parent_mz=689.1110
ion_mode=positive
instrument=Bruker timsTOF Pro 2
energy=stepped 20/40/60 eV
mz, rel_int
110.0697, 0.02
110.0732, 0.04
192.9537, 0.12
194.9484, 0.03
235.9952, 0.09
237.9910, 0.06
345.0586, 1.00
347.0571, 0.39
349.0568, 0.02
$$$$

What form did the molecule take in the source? [2M+H]+. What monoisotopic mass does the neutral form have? 344.0510. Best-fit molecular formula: C13H14ClFN4O2S. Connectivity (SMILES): n1cn(CCNS(=O)(=O)c2c(F)cccc2Cl)c(C2CC2)n1.
